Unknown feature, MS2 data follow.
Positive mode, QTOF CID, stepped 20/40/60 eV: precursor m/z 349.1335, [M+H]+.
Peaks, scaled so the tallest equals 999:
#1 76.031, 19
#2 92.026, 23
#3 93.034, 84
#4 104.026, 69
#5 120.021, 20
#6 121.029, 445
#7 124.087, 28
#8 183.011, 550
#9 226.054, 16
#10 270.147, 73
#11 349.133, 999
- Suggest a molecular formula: C16H20N4O3S
- Structure, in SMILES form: CC(C)c1nnc2n1CCN(C(=O)c1ccc(S(C)(=O)=O)cc1)C2
